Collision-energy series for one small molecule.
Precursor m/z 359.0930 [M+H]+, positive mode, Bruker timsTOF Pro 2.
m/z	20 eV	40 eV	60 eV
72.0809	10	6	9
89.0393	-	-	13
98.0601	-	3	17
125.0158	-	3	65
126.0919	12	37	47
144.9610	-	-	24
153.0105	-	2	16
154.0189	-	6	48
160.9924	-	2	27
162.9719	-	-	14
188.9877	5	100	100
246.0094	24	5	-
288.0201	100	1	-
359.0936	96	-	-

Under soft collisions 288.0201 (C12H12Cl2NO3+) leads; under hard collisions 188.9877 (C8H7Cl2O+) leads.
Molecular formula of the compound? C16H20Cl2N2O3
Connectivity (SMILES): CC(Oc1ccc(Cl)cc1Cl)C(=O)NCCC(=O)N1CCCC1
State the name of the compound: 2-(2,4-dichlorophenoxy)-N-[3-oxo-3-(pyrrolidin-1-yl)propyl]propanamide
